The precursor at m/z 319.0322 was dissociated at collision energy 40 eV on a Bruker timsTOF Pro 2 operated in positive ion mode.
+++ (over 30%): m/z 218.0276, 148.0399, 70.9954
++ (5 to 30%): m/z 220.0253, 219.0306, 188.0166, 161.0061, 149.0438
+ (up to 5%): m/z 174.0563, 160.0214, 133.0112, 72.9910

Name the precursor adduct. [M+H]+
Determine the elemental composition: C13H10N4O2S2
SMILES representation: c1(SCc2csc(-c3ccc4c(c3)OCO4)n2)nnc[nH]1
